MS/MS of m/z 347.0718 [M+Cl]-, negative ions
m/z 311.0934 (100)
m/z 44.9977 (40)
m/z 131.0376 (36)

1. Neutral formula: C16H13FN4O2
2. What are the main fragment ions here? 311.0934 C16H12FN4O2-
3. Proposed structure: CC(C(=O)Nc1ccc(F)cc1)n1nnc2ccccc2c1=O
4. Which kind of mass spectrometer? Orbitrap ID-X
5. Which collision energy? stepped or merged NCE 15/20/60
